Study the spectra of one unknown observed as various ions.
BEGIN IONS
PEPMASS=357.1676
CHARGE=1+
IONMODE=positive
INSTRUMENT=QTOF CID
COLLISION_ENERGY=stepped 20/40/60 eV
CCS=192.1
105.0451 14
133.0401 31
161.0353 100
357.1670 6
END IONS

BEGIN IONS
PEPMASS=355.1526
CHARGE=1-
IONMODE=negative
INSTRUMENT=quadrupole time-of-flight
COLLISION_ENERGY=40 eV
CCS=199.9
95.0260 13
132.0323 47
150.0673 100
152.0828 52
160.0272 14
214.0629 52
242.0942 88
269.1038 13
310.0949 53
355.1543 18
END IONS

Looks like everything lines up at 356.1603 from 357.1676 as [M+H]+; 356.1599 from 355.1526 as [M-H]- neutral.
formula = C17H20N6O3
fragments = from the [M-H]- precursor, 310.0949 C15H12N5O3-, 242.0942 C13H12N3O2-, 214.0629 C11H8N3O2-, 152.0828 C7H10N3O-, 150.0673 C7H8N3O-
smiles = CN(C)c1noc(C2CCN(C(=O)c3ccc4[nH]c(=O)[nH]c4c3)CC2)n1
